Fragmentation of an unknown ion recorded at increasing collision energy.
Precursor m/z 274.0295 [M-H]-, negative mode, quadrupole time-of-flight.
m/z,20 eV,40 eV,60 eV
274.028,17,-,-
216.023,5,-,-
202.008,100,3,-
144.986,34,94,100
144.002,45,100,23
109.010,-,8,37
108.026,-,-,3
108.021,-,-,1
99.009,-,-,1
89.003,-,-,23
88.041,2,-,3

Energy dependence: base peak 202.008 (C8H6ClFNO2-) at low CE -> 144.986 (C6H3ClFO-) at high CE.
fragments: 202.008 C8H6ClFNO2-, 144.986 C6H3ClFO-, 109.010 C6H2FO-, 89.003 C6HO-
formula: C11H11ClFNO4
smiles: O=C(O)CCNC(=O)COc1ccc(F)c(Cl)c1
name: 3-[2-(3-chloro-4-fluorophenoxy)acetamido]propanoic acid
